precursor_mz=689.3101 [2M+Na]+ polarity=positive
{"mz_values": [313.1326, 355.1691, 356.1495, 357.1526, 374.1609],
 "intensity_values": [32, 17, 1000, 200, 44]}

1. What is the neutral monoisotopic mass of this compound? 333.1601
2. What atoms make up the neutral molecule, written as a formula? C16H20FN5O2
3. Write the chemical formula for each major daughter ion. 356.1495 C16H20FN5NaO2+
4. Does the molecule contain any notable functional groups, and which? amide, benzene ring, aryl fluoride
5. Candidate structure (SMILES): CC1CCC(C(=O)Nc2ccc(-c3nnnn3C(C)C)c(F)c2)O1
6. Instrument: Bruker timsTOF Pro 2
7. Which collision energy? 40 eV
8. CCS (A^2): 268.4
